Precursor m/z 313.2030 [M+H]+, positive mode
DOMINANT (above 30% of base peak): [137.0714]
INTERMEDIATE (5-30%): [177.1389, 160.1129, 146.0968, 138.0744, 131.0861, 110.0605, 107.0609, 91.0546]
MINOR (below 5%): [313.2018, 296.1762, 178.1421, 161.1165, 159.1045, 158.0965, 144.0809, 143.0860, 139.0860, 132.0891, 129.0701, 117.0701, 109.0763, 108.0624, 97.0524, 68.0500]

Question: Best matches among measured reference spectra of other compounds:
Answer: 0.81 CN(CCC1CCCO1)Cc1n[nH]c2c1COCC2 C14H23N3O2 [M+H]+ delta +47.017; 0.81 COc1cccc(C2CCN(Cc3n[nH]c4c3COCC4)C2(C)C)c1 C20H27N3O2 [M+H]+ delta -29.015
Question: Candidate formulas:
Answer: C15H25FN4O2 (-1.4 ppm), C18H24N4O (+2.3 ppm), C17H29ClN2O (-3.6 ppm); 20 CHNOPSFCl formulas within 10 ppm
Question: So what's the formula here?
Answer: C18H24N4O
Question: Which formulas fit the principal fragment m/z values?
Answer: 177.1389 C11H17N2+, 160.1129 C11H14N+, 137.0714 C7H9N2O+, 131.0861 C10H11+, 107.0609 C6H7N2+
Question: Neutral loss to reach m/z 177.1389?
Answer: C7H8N2O
Question: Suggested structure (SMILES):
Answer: N1(Cc2n[nH]c3c2COCC3)CC(CN)C(c2ccccc2)C1
Question: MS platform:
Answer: Bruker timsTOF Pro 2
Question: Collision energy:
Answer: 40 eV
Question: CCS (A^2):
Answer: 180.0
